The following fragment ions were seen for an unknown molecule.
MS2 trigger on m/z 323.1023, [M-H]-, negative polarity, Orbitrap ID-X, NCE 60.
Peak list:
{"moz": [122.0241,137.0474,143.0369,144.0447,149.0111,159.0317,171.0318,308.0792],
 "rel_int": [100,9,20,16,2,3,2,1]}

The [M-H]- assignment implies a neutral mass of 323.1023 + 1.0073 = 324.1096 Da.
Formula: C18H16N2O4, -4.4 ppm, RDBE 12 (one of 32 candidates at 5 ppm).
Proposed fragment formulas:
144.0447 C9H6NO-, loss of C9H9NO3
143.0369 C9H5NO-, loss of C9H10NO3
137.0474 C7H7NO2-, loss of C11H8NO2
Interpreted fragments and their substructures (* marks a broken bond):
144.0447 *c1c[nH]c2ccccc2c1=O
143.0369 *c1c[nH]c2ccccc2c1=O
Confirmed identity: N-(2,4-dimethoxyphenyl)-4-hydroxyquinoline-3-carboxamide, C18H16N2O4, O=C(Nc1ccc(OC)cc1OC)c1c[nH]c2ccccc2c1=O
